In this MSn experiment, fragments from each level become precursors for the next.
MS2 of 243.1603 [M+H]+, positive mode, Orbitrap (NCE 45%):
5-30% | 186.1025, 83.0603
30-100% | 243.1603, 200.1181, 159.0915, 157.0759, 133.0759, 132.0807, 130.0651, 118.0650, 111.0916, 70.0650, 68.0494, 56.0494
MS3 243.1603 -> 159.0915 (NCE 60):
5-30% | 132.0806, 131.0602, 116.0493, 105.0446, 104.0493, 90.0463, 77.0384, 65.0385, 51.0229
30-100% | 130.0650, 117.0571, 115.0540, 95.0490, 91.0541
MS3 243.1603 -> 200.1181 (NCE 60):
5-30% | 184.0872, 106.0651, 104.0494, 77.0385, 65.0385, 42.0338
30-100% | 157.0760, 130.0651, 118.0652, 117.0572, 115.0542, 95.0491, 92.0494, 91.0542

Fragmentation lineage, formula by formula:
C14H19N4+ -(C4H8N2)-> C10H11N2+
C14H19N4+ -(C2H5N)-> C12H14N3+
Question: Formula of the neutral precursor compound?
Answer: C14H18N4
Question: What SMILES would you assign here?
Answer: Cc1cc(N2CCNCC2)n(-c2ccccc2)n1
